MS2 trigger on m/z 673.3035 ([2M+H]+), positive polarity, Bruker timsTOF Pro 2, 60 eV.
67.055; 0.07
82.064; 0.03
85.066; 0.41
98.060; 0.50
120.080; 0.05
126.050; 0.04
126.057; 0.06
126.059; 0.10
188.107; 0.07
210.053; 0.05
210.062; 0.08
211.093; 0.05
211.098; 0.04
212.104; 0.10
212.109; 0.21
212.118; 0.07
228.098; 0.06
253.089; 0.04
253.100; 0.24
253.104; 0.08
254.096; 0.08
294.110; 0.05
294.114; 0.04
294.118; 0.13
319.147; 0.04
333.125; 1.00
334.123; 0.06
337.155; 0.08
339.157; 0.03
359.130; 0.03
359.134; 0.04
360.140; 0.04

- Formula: C17H21FN2O4
- Connectivity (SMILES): CN1CC(C(=O)Nc2cc(F)ccc2OCC2CCCO2)CC1=O
- Name: N-{5-fluoro-2-[(oxolan-2-yl)methoxy]phenyl}-1-methyl-5-oxopyrrolidine-3-carboxamide
